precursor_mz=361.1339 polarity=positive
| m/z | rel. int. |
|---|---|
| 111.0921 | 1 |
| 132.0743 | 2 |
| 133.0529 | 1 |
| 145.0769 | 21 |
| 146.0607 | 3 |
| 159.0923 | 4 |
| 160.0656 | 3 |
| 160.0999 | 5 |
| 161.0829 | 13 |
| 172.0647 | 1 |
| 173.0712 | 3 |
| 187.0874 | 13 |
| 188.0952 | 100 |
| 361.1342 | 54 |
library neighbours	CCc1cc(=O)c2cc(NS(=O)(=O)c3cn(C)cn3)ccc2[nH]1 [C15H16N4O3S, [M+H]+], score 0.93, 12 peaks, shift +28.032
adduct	[M+H]+
formula	C17H20N4O3S
smiles	CCc1cc(=O)c2cc(NS(=O)(=O)c3cn(C(C)C)cn3)ccc2[nH]1
instrument	Bruker timsTOF Pro 2
collision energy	20/40/60 eV combined
ccs	190.5
